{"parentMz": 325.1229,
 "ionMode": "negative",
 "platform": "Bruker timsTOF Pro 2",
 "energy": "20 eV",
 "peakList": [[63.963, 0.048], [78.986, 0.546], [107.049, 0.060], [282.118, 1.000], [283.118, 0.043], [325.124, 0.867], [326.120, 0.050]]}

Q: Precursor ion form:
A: [M-H]-
Q: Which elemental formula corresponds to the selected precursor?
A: C15H21N2O4S-
Q: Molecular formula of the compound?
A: C15H22N2O4S
Q: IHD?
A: 6
Q: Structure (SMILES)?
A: Cc1ccc2c(c1)C(NC(=O)NCC(C)(C)S(C)(=O)=O)CO2
